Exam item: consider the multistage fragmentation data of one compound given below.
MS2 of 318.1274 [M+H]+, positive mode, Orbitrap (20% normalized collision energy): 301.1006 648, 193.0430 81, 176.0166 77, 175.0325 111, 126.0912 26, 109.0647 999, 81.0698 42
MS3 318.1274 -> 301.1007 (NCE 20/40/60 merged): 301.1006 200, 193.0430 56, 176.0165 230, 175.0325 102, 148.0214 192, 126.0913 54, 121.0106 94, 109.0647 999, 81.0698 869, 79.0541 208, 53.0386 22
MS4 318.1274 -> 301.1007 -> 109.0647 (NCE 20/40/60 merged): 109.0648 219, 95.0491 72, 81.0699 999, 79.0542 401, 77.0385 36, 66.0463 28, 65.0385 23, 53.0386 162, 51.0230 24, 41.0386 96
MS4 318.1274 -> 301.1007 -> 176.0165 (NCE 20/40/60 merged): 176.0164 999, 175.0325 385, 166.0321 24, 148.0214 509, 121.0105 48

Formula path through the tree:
C16H20N3O2S+ -(H3N)-> C16H17N2O2S+ -(C9H8N2OS)-> C7H9O+
C16H20N3O2S+ -(H3N)-> C16H17N2O2S+ -(C7H11NO)-> C9H6NOS+
formula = C16H19N3O2S
smiles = NC(=O)C1CCCCC1NC(=O)Cc1nsc2ccccc12
